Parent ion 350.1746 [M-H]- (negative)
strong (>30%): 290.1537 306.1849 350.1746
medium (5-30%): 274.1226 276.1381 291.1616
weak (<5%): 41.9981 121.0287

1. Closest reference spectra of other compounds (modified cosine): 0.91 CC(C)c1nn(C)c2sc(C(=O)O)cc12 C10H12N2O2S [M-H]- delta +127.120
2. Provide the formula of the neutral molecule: C22H25NO3
3. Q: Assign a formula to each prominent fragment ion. 306.1849 C21H24NO-; 291.1616 C20H21NO-; 290.1537 C20H20NO-; 276.1381 C19H18NO-; 274.1226 C19H16NO-; 41.9981 CNO-
4. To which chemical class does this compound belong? Benzenoids > Tetralins
5. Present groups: carboxylic acid, amide, benzene ring
6. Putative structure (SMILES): c12cc(NC(=O)c3ccc(C(=O)O)cc3)ccc1C(C)(C)CCC2(C)C
7. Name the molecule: Tamibarotene
8. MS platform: Orbitrap ID-X, MSn scans merged into one pseudo-MS2
9. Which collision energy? NCE 20/40/45/60 merged
